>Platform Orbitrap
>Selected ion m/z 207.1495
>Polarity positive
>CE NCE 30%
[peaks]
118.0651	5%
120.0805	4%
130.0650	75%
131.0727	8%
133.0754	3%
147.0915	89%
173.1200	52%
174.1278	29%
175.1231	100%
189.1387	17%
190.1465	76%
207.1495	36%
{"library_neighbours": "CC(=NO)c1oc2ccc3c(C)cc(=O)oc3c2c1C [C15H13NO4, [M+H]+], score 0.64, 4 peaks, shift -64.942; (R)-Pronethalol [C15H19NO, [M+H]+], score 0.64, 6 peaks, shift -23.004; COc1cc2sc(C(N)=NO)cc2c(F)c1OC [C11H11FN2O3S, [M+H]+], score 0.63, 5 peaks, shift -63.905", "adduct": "[M+H]+", "formula": "C12H18N2O", "smiles": "CCCCc1ccc(N=CNO)c(C)c1"}
